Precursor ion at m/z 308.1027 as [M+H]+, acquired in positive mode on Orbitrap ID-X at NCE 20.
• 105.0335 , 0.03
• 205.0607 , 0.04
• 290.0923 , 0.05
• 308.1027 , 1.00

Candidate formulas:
C17H13N3O3 (-0.9 ppm), C8H15FN7O3P (-1.2 ppm), C13H17F3NO2P (+1.7 ppm), C12H13F4N3O2 (+3.4 ppm), C10H19ClN5O2P (-3.5 ppm); 23 CHNOPSFCl formulas within 5 ppm
Which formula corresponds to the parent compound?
C17H13N3O3
What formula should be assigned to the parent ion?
C17H14N3O3+
What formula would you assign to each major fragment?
290.0923 C17H12N3O2+
Which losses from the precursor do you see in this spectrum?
H2O (water) to 290.0923
Are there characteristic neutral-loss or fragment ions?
105.0335 = benzoyl
Key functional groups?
amide; benzene ring; pyrimidine
Structure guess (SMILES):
Cc1nc(NC(=O)c2ccccc2)nc2cc3c(cc12)OCO3
